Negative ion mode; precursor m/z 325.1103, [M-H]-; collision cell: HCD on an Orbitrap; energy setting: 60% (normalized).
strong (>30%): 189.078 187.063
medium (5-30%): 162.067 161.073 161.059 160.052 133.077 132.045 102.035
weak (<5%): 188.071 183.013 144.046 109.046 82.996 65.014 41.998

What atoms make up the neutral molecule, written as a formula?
C17H15FN4O2
Inferred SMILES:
O=C(Cc1ccccc1F)N1CCc2c(nc3cc[nH]n3c2=O)C1
